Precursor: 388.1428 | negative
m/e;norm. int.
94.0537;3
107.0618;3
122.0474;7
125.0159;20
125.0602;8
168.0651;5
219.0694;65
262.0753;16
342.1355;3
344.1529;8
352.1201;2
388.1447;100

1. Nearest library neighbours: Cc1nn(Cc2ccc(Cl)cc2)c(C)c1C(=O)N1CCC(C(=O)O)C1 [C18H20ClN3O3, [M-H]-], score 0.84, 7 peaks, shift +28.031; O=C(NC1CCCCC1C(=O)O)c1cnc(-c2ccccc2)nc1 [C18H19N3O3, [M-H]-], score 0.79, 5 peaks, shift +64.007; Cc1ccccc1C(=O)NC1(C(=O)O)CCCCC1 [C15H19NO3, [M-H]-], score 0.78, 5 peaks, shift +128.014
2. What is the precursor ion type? [M-H]-
3. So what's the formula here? C20H24ClN3O3
4. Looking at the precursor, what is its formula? C20H23ClN3O3-
5. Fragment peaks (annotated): 344.1529 C19H23ClN3O-, 262.0753 C13H13ClN3O-, 219.0694 C12H12ClN2-, 125.0602 C7H9O2-, 125.0159 C7H6Cl-
6. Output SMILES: C1CC(C(=O)O)CCC1NC(=O)c1c(C)nn(Cc2ccccc2Cl)c1C
7. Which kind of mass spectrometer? Bruker timsTOF Pro 2
8. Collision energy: 40 eV
9. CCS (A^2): 191.6
